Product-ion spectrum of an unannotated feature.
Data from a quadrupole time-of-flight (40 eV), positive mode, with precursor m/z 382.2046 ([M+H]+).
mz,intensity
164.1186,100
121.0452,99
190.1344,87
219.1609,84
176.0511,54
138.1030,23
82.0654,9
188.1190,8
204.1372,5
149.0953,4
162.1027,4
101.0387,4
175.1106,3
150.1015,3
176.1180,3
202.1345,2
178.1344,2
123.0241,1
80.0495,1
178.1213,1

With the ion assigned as [M+H]+, the free molecule has mass 382.2046 - 1.0073 = 381.1973.
Of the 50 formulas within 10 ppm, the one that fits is C21H24FN5O (+2.2 ppm, RDBE 12).
Interpreting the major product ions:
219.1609 C12H19N4+, loss of C9H6FNO
190.1344 C11H16N3+, loss of C10H9FN2O
176.0511 C10H7FNO+, loss of C11H18N4
164.1186 C9H14N3+, loss of C12H11FN2O
138.1030 C7H12N3+, loss of C14H13FN2O
Result: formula C21H24FN5O, SMILES CC(C)c1ccnc(N2CCN(Cc3ncc(-c4ccc(F)cc4)o3)CC2)n1
Similar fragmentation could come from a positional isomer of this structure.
